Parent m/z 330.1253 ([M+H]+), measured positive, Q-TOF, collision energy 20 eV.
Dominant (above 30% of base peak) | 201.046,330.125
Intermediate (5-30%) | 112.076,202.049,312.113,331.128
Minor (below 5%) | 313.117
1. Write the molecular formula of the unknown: C17H16FN3O3
2. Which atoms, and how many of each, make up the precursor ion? C17H17FN3O3+
3. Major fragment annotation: 312.113 C17H15FN3O2+, 201.046 C11H6FN2O+, 112.076 C6H10NO+
4. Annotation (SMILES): CC1CN(C(=O)c2ccc(-c3cncnc3)cc2F)CC1C(=O)O
